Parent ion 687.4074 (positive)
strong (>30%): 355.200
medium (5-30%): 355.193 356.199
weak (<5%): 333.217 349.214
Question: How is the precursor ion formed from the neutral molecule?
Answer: [2M+Na]+
Question: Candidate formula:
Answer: C19H28N2O3
Question: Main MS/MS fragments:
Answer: 355.200 C19H28N2NaO3+
Question: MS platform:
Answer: Bruker timsTOF Pro 2
Question: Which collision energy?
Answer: 20 eV
Question: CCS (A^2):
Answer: 261.0
